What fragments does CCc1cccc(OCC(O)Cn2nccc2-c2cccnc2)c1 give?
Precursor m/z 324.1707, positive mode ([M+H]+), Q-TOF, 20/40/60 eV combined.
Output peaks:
# weak [0-5%]
117.058
# medium [5-30%]
131.062 146.072 186.103
# strong [30-100%]
158.072 202.098 324.173
Ion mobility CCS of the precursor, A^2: 171.5
